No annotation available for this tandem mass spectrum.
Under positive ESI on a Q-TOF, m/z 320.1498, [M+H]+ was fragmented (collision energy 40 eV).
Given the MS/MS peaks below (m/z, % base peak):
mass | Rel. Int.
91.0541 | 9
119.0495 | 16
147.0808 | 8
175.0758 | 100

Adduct [M+H]+ -> M = 320.1498 - 1.0073 = 319.1425 Da
Of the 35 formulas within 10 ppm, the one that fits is C17H21NO5 (+1.7 ppm, RDBE 8).
Interpreting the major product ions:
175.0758 C11H11O2+, loss of C6H11NO3
147.0808 C10H11O+, loss of C7H11NO4
119.0495 C8H7O+, loss of C9H15NO4
91.0541 C7H7+, loss of C10H15NO5; benzyl/tropylium
These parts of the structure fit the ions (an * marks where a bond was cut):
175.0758 *C(=O)c1cccc(C2CCOC2)c1
147.0808 *c1cccc(C2CCOC2)c1
Record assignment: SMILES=O=C(O)CC1COCCN1C(=O)c1cccc(C2CCOC2)c1; formula=C17H21NO5
